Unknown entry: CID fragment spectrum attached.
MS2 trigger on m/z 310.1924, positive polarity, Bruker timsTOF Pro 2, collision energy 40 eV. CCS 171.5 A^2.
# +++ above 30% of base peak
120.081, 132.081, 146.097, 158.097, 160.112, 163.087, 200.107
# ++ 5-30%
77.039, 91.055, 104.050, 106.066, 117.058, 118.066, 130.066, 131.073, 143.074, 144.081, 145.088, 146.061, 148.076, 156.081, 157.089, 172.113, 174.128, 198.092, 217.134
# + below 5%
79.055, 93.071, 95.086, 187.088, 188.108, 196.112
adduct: [M+H]+
formula: C19H23N3O
smiles: Cc1ccc(NCC2CCN(c3ccccc3)C2)cc1C(N)=O
